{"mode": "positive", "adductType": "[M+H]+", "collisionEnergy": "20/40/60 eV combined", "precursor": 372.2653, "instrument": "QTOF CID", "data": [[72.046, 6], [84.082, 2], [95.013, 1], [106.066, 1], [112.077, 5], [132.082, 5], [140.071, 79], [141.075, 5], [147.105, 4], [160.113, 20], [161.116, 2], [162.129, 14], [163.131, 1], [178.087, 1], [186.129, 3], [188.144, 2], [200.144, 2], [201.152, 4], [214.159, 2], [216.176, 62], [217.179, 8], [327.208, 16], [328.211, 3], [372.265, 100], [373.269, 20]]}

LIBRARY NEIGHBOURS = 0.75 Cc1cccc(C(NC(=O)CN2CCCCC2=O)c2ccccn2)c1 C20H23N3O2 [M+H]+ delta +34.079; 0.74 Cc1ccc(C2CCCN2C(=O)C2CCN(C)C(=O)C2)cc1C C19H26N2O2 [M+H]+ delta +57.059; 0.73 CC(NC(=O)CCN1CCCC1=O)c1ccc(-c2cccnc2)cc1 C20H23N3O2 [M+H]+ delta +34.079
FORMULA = C22H33N3O2
FRAGMENTS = 216.176 C15H22N+, 160.113 C11H14N+, 140.071 C7H10NO2+
GROUPS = amide, aniline nitrogen, benzene ring, piperidine
NAME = (1R,2S)-N2-[1-(4-tert-butylphenyl)piperidin-4-yl]-N1,N1-dimethylcyclopropane-1,2-dicarboxamide
SMILES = CN(C)C(=O)C1CC1C(=O)NC1CCN(c2ccc(C(C)(C)C)cc2)CC1
